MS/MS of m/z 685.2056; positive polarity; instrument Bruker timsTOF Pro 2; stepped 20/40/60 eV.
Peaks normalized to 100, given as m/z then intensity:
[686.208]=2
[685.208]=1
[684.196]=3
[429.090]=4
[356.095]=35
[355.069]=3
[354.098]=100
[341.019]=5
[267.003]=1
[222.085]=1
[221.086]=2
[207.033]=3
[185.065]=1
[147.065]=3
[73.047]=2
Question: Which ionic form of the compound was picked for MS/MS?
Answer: [2M+Na]+
Question: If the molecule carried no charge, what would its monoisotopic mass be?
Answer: 331.1088
Question: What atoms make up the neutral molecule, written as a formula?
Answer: C17H18ClN3O2
Question: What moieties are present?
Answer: amide; benzene ring; pyridine; aryl chloride
Question: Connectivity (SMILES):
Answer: Cc1cccc(C(=O)NCCC(=O)NCc2ccccn2)c1Cl
